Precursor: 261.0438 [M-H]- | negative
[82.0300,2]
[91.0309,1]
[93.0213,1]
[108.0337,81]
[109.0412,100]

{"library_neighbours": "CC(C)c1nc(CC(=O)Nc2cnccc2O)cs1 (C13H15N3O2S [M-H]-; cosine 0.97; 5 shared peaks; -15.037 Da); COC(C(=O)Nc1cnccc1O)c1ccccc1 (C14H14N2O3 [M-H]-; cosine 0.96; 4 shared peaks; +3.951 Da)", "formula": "C13H11ClN2O2", "precursor_ion": "C13H10ClN2O2-", "fragments": "109.0412 C5H5N2O-; 108.0337 C5H4N2O-", "rdbe": "9", "smiles": "c1cc(=O)c(NC(=O)Cc2cccc(Cl)c2)c[nH]1", "instrument": "Bruker timsTOF Pro 2", "collision_energy": "60 eV", "ccs": "219.0"}
